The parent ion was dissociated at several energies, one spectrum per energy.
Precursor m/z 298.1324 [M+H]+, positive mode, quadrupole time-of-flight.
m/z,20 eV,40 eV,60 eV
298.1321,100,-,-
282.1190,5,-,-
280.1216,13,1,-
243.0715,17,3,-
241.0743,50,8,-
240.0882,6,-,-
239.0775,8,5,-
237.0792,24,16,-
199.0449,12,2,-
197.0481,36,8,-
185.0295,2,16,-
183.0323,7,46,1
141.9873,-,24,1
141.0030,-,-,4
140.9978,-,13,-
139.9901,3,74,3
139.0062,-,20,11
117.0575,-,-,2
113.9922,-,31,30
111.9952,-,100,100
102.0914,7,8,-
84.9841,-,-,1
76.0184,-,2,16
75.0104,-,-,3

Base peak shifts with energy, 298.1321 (C14H21ClN3O2+) first, then 111.9952 (C5H3ClN+) at the top of the ramp.
Product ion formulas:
280.1216 C14H19ClN3O+, 241.0743 C11H14ClN2O2+, 237.0792 C12H14ClN2O+, 197.0481 C9H10ClN2O+, 183.0323 C8H8ClN2O+, 139.9901 C6H3ClNO+, 139.0062 C6H4ClN2+, 111.9952 C5H3ClN+
Which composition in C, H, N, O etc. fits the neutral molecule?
C14H20ClN3O2
Structure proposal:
CC1CN(C(=O)c2ccc(Cl)cn2)CC(C)N1CCO
